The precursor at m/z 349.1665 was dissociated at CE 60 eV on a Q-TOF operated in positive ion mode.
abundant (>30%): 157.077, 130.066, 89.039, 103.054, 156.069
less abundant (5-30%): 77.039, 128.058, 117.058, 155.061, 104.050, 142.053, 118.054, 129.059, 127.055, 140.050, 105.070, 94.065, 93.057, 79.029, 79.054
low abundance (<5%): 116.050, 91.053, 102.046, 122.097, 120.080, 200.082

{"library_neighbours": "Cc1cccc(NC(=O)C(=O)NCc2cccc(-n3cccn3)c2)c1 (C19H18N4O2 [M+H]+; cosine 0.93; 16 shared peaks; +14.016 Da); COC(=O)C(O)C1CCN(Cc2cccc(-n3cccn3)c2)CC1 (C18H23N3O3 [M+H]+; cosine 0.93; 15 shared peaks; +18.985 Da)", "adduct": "[M+H]+", "formula": "C20H20N4O2", "precursor_ion": "C20H21N4O2+", "fragments": "157.077 C10H9N2+, 156.069 C10H8N2+, 155.061 C10H7N2+, 130.066 C9H8N+, 117.058 C8H7N+, 103.054 C8H7+, 89.039 C7H5+, 77.039 C6H5+", "groups": "amide; benzene ring; pyrazole", "smiles": "CCc1cccc(NC(=O)C(=O)NCc2cccc(-n3cccn3)c2)c1", "name": "N-(3-ethylphenyl)-N'-{[3-(1H-pyrazol-1-yl)phenyl]methyl}ethanediamide"}
